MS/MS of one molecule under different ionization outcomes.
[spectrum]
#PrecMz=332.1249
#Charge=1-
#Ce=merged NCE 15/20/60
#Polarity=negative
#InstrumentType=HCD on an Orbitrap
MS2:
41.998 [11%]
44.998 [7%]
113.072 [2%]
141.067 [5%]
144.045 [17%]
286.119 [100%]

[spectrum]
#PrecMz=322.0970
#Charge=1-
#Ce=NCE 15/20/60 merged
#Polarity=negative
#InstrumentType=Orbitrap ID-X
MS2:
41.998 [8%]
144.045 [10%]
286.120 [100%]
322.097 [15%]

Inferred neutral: 287.1267 from 332.1249 as [M+HCOO]-; 287.1276 from 322.0970 as [M+Cl]-
1. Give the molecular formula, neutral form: C15H17N3O3
2. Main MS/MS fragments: from the [M+Cl]- precursor, 286.120 C15H16N3O3-, 144.045 C9H6NO-, 41.998 CNO-
3. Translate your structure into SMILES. CC(C)NC(=O)CNC(=O)c1ccnc(-c2ccco2)c1
